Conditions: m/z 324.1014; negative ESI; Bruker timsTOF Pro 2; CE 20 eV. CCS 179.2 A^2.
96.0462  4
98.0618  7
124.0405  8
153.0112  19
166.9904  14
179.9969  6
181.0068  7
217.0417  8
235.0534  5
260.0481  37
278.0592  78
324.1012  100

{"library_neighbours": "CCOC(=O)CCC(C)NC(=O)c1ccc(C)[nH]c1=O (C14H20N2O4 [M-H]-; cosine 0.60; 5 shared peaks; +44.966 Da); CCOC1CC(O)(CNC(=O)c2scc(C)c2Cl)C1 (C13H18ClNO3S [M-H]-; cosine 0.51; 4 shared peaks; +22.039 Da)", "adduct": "[M-H]-", "formula": "C16H20ClNO4", "fragments": "278.0592 C14H13ClNO3-, 260.0481 C14H11ClNO2-, 181.0068 C9H6ClO2-, 179.9969 C9H5ClO2-, 166.9904 C8H4ClO2-, 153.0112 C8H6ClO-, 124.0405 C6H6NO2-, 98.0618 C5H8NO-", "neutral_losses": "C2H6O (ethanol) to 278.0592", "smiles": "CCOC1CC(O)(CNC(=O)C2COc3ccc(Cl)cc32)C1", "name": "5-chloro-N-[(3-ethoxy-1-hydroxycyclobutyl)methyl]-2,3-dihydro-1-benzofuran-3-carboxamide"}
